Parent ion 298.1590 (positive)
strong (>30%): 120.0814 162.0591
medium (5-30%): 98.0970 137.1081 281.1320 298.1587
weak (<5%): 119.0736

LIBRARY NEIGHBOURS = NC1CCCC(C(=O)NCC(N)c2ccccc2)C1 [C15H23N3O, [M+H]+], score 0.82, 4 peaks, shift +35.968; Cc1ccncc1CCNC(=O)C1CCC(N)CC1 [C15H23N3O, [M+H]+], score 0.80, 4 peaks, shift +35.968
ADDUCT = [M+H]+
FORMULA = C14H23N3O2S
FRAGMENTS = 281.1320 C14H21N2O2S+, 162.0591 C6H12NO2S+, 120.0814 C8H10N+
SMILES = C(C1CCNCC1)S(=O)(=O)NCC(N)c1ccccc1
INSTRUMENT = Bruker timsTOF Pro 2
COLLISION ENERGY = 20 eV
CCS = 171.0
